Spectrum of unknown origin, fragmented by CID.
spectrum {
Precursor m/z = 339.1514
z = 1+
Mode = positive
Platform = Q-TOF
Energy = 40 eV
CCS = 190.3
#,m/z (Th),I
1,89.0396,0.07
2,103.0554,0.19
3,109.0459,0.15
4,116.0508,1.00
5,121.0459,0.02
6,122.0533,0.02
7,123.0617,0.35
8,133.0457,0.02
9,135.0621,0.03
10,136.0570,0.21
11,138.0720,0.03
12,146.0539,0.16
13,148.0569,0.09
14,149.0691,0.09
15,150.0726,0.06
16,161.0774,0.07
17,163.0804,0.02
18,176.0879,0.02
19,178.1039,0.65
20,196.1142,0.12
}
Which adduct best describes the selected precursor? [M+H]+. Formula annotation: C20H19FN2O2. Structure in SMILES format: C1C(C)OC(c2ccc(F)cc2)CN1C(=O)Cc1ccc(C#N)cc1. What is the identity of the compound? 4-{2-[2-(4-fluorophenyl)-6-methylmorpholin-4-yl]-2-oxoethyl}benzonitrile.
